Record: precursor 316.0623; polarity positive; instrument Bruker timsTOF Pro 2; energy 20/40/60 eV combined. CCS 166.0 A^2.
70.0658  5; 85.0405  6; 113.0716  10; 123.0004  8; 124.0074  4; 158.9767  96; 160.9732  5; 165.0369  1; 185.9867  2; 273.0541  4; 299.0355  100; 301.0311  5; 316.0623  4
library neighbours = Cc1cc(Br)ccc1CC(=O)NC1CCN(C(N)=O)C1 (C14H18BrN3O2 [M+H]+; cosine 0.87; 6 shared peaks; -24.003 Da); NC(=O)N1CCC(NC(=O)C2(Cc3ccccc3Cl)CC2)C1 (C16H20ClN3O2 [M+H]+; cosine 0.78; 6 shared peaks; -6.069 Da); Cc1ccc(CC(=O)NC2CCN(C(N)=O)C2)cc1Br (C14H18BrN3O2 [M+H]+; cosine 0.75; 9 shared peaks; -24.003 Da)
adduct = [M+H]+
neutral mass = 315.0541
formula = C13H15Cl2N3O2
diagnostic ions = 70.0658 = pyrrolinium (proline/pyrrolidine immonium)
groups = amide, urea, benzene ring, pyrrolidine, aryl chloride
smiles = C(N)(=O)N1CCC(NC(=O)Cc2cccc(Cl)c2Cl)C1
